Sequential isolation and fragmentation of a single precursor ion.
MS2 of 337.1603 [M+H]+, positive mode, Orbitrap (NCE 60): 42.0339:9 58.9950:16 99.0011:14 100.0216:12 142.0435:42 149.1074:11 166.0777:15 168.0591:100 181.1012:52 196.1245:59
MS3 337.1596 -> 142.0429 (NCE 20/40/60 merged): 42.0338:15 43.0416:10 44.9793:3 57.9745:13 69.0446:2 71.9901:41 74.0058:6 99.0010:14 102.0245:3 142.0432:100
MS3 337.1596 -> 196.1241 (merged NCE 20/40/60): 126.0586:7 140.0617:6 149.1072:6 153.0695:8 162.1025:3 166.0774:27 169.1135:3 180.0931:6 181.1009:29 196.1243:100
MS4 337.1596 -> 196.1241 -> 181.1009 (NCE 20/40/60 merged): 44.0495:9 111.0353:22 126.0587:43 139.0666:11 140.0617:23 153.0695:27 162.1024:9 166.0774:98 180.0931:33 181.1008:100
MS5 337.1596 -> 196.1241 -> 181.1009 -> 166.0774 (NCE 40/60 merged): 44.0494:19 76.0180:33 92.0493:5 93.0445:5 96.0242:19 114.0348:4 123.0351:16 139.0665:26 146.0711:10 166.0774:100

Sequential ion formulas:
C15H22FN6S+ -(C10H14FN3)-> C5H8N3S+
C15H22FN6S+ -(C5H7N3S)-> C10H15FN3+ -(CH3)-> C9H12FN3+ -(CH3)-> C8H9FN3+
Molecular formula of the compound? C15H21FN6S. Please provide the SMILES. Cc1nnc(N2CCN(c3ncnc(C(C)(C)C)c3F)CC2)s1.
